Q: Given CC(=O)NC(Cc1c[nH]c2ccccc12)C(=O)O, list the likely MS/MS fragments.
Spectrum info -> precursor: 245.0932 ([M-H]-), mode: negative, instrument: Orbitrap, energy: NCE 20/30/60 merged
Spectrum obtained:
245.092:100.0 <C13H13N2O3->
203.082:97.2 <C11H11N2O2->
74.024:79.6 <C2H4NO2->
116.035:31.2 <C4H6NO3->
116.050:25.7 <C8H6N->
58.029:19.8 <C2H4NO->
98.024:19.2 <C4H4NO2->
41.998:15.1 <CNO->
70.029:13.5 <C3H4NO->
201.103:11.7 <C12H13N2O->
159.092:8.2 <C10H11N2->
72.045:6.6 <C3H6NO->
142.066:6.6 <C10H8N->
130.066:4.4 <C9H8N->
183.092:2.5 <C12H11N2->
72.009:2.1 <C2H2NO2->
